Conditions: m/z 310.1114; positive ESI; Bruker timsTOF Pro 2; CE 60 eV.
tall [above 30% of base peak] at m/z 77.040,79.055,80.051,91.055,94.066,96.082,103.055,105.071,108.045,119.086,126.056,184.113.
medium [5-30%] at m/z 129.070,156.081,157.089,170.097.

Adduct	[M+H]+
Neutral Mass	309.1035
Fragments	126.056 C6H8NO2+; 105.071 C8H9+; 103.055 C8H7+; 96.082 C6H10N+; 94.066 C6H8N+; 91.055 C7H7+; 79.055 C6H7+; 77.040 C6H5+
Formula	C15H19NO4S
Rdbe	7
Groups	carboxylic acid, sulfonamide, benzene ring, piperidine
Smiles	Cc1ccc(S(=O)(=O)N2CCCC3CC32C(=O)O)c(C)c1
